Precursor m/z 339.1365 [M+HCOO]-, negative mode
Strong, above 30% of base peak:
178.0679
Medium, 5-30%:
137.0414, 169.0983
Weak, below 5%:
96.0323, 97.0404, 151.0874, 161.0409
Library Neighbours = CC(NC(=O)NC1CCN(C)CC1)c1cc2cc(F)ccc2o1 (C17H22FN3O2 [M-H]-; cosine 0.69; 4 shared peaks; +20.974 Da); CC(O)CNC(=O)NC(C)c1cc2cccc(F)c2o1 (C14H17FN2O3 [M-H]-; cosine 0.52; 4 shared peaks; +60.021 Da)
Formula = C15H19FN2O3
Fragments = 178.0679 C10H9FNO-, 137.0414 C8H6FO-
Rdbe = 7
Smiles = CCC(CO)NC(=O)NC(C)c1cc2cccc(F)c2o1
Instrument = Bruker timsTOF Pro 2
Collision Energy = 40 eV
Ccs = 183.0
